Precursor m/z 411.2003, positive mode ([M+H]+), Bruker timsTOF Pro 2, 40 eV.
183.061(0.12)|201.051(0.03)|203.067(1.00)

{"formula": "C23H24F2N4O", "precursor_ion": "C23H25F2N4O+", "fragments": "203.067 C13H9F2+", "smiles": "Cc1cc(C(=O)N2CCN(C(c3ccc(F)cc3)c3ccc(F)cc3)CC2)nn1C", "name": "1-[bis(4-fluorophenyl)methyl]-4-(1,5-dimethyl-1H-pyrazole-3-carbonyl)piperazine"}
